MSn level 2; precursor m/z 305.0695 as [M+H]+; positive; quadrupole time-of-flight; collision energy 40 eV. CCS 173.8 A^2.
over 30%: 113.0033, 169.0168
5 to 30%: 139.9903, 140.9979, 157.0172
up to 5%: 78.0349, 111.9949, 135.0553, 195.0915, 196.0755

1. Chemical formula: C15H13ClN2O3
2. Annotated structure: O=C(NCC(C(=O)O)c1ccccc1)c1ccncc1Cl
